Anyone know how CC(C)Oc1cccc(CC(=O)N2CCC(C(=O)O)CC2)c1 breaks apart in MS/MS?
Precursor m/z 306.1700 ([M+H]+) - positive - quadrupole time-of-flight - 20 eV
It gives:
MZ:
107.050, 112.076, 130.087, 149.097, 264.124, 306.171
RelativeIntensity:
4, 10, 68, 13, 71, 100
assignment:
C7H7O+, C6H10NO+, C6H12NO2+, C10H13O+, C14H18NO4+, C17H24NO4+
